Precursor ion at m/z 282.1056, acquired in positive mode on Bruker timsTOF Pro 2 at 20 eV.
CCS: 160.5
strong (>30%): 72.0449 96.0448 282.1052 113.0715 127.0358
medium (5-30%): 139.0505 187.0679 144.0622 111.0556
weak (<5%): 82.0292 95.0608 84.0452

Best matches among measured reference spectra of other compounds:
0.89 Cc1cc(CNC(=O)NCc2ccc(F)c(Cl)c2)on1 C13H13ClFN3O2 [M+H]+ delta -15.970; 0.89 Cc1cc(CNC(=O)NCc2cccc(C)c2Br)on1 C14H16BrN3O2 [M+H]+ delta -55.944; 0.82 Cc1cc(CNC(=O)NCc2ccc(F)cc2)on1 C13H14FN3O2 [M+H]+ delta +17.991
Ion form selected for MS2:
[M+H]+
Which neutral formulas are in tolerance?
C15H17ClFNO (+0.2 ppm), C14H17FNO2P (+0.8 ppm), C8H19N5O2S2 (+1.1 ppm), C5H15ClF3N7O (+1.6 ppm), C13H13F2N3O2 (+2.6 ppm); 22 CHNOPSFCl formulas within 10 ppm
Formula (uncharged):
C13H13F2N3O2
Label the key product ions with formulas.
113.0715 C5H9N2O+; 96.0448 C5H6NO+; 72.0449 C3H6NO+
Elucidated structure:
Cc1cc(CNC(=O)NCc2cc(F)ccc2F)on1
Identify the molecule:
1-[(2,5-difluorophenyl)methyl]-3-[(3-methyl-1,2-oxazol-5-yl)methyl]urea
